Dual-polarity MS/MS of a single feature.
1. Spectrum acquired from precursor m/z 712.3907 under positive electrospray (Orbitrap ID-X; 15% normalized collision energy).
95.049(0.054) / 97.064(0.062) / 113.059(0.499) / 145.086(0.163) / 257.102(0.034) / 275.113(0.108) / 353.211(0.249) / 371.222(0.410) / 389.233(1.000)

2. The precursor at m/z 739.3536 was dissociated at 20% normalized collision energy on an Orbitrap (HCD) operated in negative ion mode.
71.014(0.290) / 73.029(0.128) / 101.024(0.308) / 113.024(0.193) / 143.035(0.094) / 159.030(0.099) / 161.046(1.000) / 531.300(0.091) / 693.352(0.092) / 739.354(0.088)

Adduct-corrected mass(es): 694.3569 from 712.3907 as [M+NH4]+, 694.3554 from 739.3536 as [M+HCOO]-.
{"formula": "C36H54O13", "fragments": "from the [M+HCOO]- precursor, 161.046 C6H9O5-, 113.024 C5H5O3-, 101.024 C4H5O3-, 73.029 C3H5O2-, 71.014 C3H3O2-", "np_class": "Terpenoids > Steroids > Cardenolides", "name": "Boivinide c", "smiles": "COC1CC(OC2CCC3(C=O)C(CCC4C3CCC3(C)C(C5=CC(=O)OC5)CCC43O)C2)OC(C)C1OC1OC(CO)C(O)C(O)C1O", "reported_from": "Strophanthus boivinii"}
